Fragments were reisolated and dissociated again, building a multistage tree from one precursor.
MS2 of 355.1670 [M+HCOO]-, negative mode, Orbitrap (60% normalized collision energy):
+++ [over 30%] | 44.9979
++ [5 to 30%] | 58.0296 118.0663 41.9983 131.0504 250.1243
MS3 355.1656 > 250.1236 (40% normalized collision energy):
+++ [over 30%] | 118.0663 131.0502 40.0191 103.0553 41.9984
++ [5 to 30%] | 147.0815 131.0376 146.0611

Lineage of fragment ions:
C20H23N2O4- -(C3H7NO3)-> C17H16NO-
Q: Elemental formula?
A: C19H22N2O2
Q: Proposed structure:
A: CC(=O)NC(Cc1ccccc1)C(=O)NC(C)c1ccccc1
